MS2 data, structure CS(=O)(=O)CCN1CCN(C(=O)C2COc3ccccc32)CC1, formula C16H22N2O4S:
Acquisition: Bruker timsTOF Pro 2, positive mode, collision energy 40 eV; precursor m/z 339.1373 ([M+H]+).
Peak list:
- big peaks (over 30%): 91.055 [C7H7+] / 119.050 [C8H7O+] / 193.101
- mid-size peaks (5 to 30%): 99.092 [C5H11N2+] / 150.059 [C5H12NO2S+]
- small peaks (up to 5%): 84.069 [C4H8N2+] / 87.092 [C4H11N2+] / 98.061 [C5H8NO+] / 113.108 [C6H13N2+] / 161.071 / 178.054 / 216.103 [C13H14NO2+] / 245.129 [C14H17N2O2+]
CCS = 177.9
